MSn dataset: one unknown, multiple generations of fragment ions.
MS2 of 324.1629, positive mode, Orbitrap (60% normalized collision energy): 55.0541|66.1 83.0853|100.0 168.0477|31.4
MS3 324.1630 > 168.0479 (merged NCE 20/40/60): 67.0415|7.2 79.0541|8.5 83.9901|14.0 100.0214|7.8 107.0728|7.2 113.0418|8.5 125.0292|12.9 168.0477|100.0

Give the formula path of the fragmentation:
C17H26NO3S+ -(C9H16O2)-> C8H10NOS+
Q: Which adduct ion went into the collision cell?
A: [M+H]+
Q: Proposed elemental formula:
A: C17H25NO3S
Q: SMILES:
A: CCOC(=O)c1cc(C(C)C)sc1NC(=O)C1CCCCC1
